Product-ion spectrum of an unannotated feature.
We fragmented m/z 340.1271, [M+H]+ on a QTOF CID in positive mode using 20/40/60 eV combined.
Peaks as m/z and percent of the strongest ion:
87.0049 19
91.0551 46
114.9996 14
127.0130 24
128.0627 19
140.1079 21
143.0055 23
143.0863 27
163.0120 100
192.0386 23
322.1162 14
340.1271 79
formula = C16H16F3N3O2
smiles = O=C(c1cc(C(F)(F)F)n[nH]1)N1CCC(CO)(c2ccccc2)C1
name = {3-phenyl-1-[3-(trifluoromethyl)-1H-pyrazole-5-carbonyl]pyrrolidin-3-yl}methanol
